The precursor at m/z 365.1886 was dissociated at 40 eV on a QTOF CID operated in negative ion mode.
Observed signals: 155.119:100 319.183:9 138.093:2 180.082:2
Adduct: [M+HCOO]-
Neutral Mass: 320.1900
Formula: C18H25FN2O2
Groups: amide, benzene ring, aryl fluoride
Smiles: CCNC(=O)C1(NC(=O)CC(C)c2cccc(F)c2)CCCC1
